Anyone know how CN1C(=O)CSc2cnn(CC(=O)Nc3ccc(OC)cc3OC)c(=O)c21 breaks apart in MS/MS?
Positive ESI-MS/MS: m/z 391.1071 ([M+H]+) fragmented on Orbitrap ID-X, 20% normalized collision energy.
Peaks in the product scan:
         ProductMz Relative intensity
-------------------------------------
           210.033                  5
           228.044                 11
           238.028                100
